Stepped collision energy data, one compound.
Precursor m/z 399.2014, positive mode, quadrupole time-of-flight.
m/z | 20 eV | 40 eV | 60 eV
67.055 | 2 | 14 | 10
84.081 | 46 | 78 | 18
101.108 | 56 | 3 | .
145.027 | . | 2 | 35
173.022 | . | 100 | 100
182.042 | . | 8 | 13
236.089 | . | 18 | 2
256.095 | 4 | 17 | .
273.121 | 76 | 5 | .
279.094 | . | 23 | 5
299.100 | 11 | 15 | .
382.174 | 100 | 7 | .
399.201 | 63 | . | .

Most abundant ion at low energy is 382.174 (C19H23F3N3O2+); at high energy it is 173.022 (C8H4F3O+).
Adduct	[M+H]+
Fragments	382.174 C19H23F3N3O2+, 299.100 C14H14F3N2O2+, 279.094 C14H13F2N2O2+, 273.121 C13H16F3N2O+, 256.095 C13H13F3NO+, 236.089 C13H12F2NO+, 173.022 C8H4F3O+, 145.027 C7H4F3+
Formula	C19H25F3N4O2
Smiles	NC(CNC(=O)NC1CCN(C(=O)c2ccccc2C(F)(F)F)CC1)C1CC1
Name	3-(2-amino-2-cyclopropylethyl)-1-{1-[2-(trifluoromethyl)benzoyl]piperidin-4-yl}urea
